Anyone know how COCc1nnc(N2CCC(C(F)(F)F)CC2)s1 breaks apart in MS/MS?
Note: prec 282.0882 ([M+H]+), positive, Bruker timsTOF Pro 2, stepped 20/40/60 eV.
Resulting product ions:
M/Z | norm. int. | annotation
77.0200 | 54 | C3H3F2+
77.0388 | 27 | 
83.0291 | 27 | C5H4F+
97.0450 | 129 | C6H6F+
103.0358 | 76 | C5H5F2+
117.0513 | 64 | C6H7F2+
124.0559 | 34 | 
144.0623 | 69 | 
152.0685 | 35 | C6H9F3N+
178.0846 | 24 | 
179.0795 | 85 | 
184.0408 | 25 | 
196.0406 | 76 | 
238.0623 | 22 | C8H11F3N3S+
250.0626 | 70 | C9H11F3N3S+
251.0686 | 36 | C9H12F3N3S+
282.0890 | 1000 | C10H15F3N3OS+
CCS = 156.6
